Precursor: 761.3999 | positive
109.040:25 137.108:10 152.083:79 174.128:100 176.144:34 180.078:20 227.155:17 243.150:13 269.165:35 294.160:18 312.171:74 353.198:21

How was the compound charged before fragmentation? [2M+H]+. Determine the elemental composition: C20H24N6O2. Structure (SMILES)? n1(Cc2nnc(C)o2)nnc(C(=O)N2CCC(Cc3ccccc3)CC2)c1C. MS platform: Bruker timsTOF Pro 2. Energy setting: 60 eV. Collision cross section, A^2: 281.8.
